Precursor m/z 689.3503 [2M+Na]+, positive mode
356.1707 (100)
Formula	C16H23N5O3
Instrument	Bruker timsTOF Pro 2
Collision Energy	stepped 20/40/60 eV
Ccs	265.3
